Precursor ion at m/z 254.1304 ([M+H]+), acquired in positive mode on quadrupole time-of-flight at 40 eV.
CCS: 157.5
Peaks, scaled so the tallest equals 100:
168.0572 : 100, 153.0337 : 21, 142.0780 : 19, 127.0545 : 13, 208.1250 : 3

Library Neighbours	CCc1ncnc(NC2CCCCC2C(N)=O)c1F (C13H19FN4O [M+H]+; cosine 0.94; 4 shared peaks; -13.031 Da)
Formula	C12H16FN3O2
Neutral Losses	CH2O2 (formic acid (or H2O + CO)) to 208.1250
Smiles	CCc1ncnc(NC2CCCC2C(=O)O)c1F
